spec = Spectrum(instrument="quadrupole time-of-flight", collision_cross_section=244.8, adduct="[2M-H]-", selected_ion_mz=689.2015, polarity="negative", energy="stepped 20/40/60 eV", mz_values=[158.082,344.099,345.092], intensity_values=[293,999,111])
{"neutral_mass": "345.1046", "formula": "C15H20FNO5S"}
